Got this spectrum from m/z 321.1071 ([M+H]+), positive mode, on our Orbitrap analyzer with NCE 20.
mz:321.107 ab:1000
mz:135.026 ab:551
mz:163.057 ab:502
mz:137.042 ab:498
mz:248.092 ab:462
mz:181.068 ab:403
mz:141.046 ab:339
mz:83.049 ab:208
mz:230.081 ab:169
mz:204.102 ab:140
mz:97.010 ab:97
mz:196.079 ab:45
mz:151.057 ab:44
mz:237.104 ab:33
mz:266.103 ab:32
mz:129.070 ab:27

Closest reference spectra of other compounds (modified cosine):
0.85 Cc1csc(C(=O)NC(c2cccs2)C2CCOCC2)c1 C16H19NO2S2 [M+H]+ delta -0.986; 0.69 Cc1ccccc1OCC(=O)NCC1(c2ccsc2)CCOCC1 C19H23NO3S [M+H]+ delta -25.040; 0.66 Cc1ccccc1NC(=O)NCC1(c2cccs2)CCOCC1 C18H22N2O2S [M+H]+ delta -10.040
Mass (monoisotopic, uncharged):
320.0995
Assigned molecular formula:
C16H17FN2O2S
Which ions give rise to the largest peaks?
163.057 C10H11S+, 137.042 C8H9S+, 135.026 C8H7S+
Which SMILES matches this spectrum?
O=C(NC(c1cccs1)C1CCOCC1)c1cncc(F)c1
